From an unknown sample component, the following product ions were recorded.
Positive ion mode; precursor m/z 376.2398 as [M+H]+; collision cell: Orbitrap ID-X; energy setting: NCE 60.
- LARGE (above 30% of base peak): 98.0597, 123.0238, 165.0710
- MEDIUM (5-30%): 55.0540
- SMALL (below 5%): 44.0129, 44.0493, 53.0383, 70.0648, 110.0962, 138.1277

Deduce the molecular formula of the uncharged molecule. C21H30FN3O2
Proposed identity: Pipamperone
Give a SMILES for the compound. NC(=O)C1(N2CCCCC2)CCN(CCCC(=O)c2ccc(F)cc2)CC1
